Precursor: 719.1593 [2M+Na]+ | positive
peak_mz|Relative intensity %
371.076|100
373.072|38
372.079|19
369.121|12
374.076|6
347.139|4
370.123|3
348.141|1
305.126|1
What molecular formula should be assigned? C15H16ClF3N2O2
Instrument: Bruker timsTOF Pro 2
Which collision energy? 20/40/60 eV combined
CCS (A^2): 250.9
